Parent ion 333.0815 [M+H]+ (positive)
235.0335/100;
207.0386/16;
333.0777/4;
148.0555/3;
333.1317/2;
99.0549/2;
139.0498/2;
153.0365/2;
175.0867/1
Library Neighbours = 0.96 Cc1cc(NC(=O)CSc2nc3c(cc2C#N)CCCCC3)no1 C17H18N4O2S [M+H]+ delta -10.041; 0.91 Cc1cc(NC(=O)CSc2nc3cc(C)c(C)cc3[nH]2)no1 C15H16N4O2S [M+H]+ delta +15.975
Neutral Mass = 332.0743
Candidate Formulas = C15H13FN4O2S (-0.3 ppm), C13H15F2N2O4P (+1.4 ppm), C9H16Cl2F2N6O (+3.5 ppm), C10H13F5N4OS (+3.6 ppm), C14H12N4O6 (-4.4 ppm); 44 CHNOPSFCl formulas within 5 ppm
Formula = C15H13FN4O2S
Fragments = 235.0335 C11H8FN2OS+, 207.0386 C10H8FN2S+
Rdbe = 11
Smiles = Cc1cc(NC(=O)CSc2nccn2-c2ccc(F)cc2)no1
Instrument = Orbitrap ID-X
Collision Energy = 30% (normalized)
